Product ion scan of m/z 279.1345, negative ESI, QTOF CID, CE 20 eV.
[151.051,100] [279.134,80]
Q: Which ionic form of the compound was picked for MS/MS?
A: [M-H]-
Q: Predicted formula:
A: C14H20N2O4
Q: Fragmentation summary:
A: 151.051 C7H7N2O2-
Q: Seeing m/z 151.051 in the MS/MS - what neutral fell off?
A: C7H12O2
Q: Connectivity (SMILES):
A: COc1ccnc(C(=O)NC(C)(CC(=O)O)C(C)C)c1
